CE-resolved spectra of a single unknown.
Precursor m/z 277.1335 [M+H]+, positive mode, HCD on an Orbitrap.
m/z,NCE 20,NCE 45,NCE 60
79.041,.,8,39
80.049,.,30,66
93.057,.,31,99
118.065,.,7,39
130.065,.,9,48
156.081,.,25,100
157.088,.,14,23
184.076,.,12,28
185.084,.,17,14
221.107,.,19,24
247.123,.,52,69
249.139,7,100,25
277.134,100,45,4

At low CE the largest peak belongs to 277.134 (C18H17N2O+); by high CE, 156.081 (C11H10N+) is largest.
{"formula": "C18H16N2O", "name": "SC66", "smiles": "O=C1C(=Cc2ccncc2)CCCC1=Cc1ccncc1"}
